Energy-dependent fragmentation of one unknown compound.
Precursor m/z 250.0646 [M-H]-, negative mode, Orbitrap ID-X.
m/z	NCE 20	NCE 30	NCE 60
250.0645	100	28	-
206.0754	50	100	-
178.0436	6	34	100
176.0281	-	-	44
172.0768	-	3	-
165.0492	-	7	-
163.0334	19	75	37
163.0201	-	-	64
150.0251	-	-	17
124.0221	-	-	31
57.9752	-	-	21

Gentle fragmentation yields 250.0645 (C11H12N3O2S-) as the main ion, while stronger fragmentation makes 178.0436 (C8H8N3S-) the main ion.
Q: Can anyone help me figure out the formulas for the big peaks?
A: 206.0754 C10H12N3S-, 178.0436 C8H8N3S-, 176.0281 C8H6N3S-, 163.0334 C8H7N2S-, 163.0201 C7H5N3S-, 150.0251 C7H6N2S-
Q: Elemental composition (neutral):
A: C11H13N3O2S
Q: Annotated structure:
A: c1(C)c(C)sc2ncnc(NC(C)C(=O)O)c12
